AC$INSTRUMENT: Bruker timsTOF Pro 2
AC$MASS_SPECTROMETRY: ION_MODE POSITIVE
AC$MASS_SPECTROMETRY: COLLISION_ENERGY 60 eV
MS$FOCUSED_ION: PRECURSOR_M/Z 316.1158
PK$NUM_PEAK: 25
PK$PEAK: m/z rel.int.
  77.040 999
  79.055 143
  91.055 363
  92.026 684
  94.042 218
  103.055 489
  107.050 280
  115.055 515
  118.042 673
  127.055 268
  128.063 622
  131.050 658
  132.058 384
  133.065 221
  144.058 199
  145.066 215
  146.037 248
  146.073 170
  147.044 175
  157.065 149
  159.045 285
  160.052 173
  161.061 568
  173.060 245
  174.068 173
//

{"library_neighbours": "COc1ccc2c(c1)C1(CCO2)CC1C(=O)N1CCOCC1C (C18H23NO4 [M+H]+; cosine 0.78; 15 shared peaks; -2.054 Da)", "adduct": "[M+H]+", "formula": "C15H16F3NO3", "fragments": "174.068 C11H10O2+, 160.052 C10H8O2+, 157.065 C11H9O+, 147.044 C9H7O2+, 146.073 C10H10O+, 133.065 C9H9O+, 107.050 C7H7O+, 94.042 C6H6O+", "smiles": "COc1ccc2c(c1)C1(CCO2)CC1C(=O)NCC(F)(F)F"}
